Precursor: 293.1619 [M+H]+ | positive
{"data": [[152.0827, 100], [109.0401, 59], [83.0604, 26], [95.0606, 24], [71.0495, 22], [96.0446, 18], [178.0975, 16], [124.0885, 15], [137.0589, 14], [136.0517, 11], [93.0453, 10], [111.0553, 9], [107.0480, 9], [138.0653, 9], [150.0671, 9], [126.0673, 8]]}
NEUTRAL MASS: 292.1535
FORMULA: C14H20N4O3
PRECURSOR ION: C14H21N4O3+
FRAGMENTS: 178.0975 C9H12N3O+, 152.0827 C7H10N3O+, 124.0885 C6H10N3+, 109.0401 C5H5N2O+, 96.0446 C5H6NO+, 95.0606 C5H7N2+, 83.0604 C4H7N2+, 71.0495 C4H7O+
SMILES: COc1ccnc(N2CCN(C(=O)C3CCCO3)CC2)n1
INSTRUMENT: Bruker timsTOF Pro 2
COLLISION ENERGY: 60 eV
CCS: 164.6
